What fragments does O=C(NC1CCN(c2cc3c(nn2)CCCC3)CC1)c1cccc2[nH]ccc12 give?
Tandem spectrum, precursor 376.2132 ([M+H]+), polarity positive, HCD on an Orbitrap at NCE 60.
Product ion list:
134.060   13, 144.044   100 = C9H6NO+, 162.103   15 = C9H12N3+, 216.150   9 = C13H18N3+, 233.176   6 = C13H21N4+
